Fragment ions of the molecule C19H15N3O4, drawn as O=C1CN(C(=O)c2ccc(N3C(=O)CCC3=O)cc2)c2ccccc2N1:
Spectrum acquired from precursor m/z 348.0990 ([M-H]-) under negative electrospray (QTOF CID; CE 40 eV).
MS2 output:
145.041|100.0 132.033|93.7 117.047|45.2 174.057|9.1 118.043|5.3 348.098|3.8 133.041|3.4
CCS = 189.3
